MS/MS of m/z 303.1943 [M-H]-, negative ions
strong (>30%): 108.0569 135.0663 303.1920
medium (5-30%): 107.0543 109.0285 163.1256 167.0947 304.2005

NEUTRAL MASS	304.2012
CANDIDATE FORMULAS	C15H24N6O (+1.4 ppm), C12H25FN6O2 (-2.4 ppm), C14H29ClN4O (-4.6 ppm), C14H28N2O5 (+5.8 ppm); 13 CHNOPSFCl formulas within 10 ppm
FORMULA	C15H24N6O
SMILES	C1C(c2c[nH]nn2)C(OC)CN1Cc1cnn(CC(C)C)c1
INSTRUMENT	Bruker timsTOF Pro 2
COLLISION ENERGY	40 eV
CCS	173.7
